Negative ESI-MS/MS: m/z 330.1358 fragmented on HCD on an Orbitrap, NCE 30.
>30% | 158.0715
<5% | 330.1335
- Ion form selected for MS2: [M-H]-
- Which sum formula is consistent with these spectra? C19H17N5O
- Putative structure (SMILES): Cc1cc(-c2ccncc2)nn1CCNC(=O)c1cccc(C#N)c1
